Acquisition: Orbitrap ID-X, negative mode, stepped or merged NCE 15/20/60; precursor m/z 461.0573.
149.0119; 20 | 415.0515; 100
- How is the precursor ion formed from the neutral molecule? [M+HCOO]-
- Which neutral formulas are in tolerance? C10H14F6N4O5S (+0.5 ppm), C20H17ClN2O4S (-1.6 ppm), C13H8F4N8O4 (-3.3 ppm); 143 CHNOPSFCl formulas within 5 ppm
- Identify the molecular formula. C20H17ClN2O4S
- Precursor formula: C21H18ClN2O6S-
- Neutral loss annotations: CH2O2 (formic acid from the adduct) to 415.0515
- Best-matching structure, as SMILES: NS(=O)(=O)c1cc(NC(=O)Cc2ccccc2)ccc1Oc1cccc(Cl)c1
